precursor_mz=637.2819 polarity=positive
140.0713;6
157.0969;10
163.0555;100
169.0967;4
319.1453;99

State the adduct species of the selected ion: [2M+H]+
Anyone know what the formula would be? C17H19FN2O3
Determine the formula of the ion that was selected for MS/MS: C34H39F2N4O6+
Structure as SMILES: Cc1c(CNC(=O)C2CCN(C)C(=O)C2)oc2ccc(F)cc12
Compound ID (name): N-[(5-fluoro-3-methyl-1-benzofuran-2-yl)methyl]-1-methyl-2-oxopiperidine-4-carboxamide
Instrument: Bruker timsTOF Pro 2
CE: stepped 20/40/60 eV
Collision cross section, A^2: 230.9
